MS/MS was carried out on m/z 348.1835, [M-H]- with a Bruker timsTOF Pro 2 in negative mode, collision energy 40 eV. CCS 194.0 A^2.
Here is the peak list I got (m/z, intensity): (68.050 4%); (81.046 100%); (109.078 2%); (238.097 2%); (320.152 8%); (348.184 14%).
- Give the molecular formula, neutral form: C20H23N5O
- Structure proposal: CCn1nc(C)cc1C(=O)Nc1c(C)c(C2CC2)nn1-c1ccccc1
